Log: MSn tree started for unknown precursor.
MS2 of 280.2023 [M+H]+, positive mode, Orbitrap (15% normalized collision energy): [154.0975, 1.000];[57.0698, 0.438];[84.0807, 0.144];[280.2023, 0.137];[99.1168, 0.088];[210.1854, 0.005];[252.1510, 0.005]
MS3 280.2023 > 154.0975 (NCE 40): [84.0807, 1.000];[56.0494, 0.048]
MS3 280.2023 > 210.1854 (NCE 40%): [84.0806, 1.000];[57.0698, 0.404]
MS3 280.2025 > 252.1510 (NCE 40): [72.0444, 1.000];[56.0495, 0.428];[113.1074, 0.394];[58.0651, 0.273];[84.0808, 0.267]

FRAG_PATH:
C15H26N3O2+ -(C8H14O)-> C7H12N3O+
C15H26N3O2+ -(C2H2N2O)-> C13H24NO+
FORMULA: C15H25N3O2
SMILES: CCCC(C(=O)N1CCCCC1c1ncon1)C(C)C
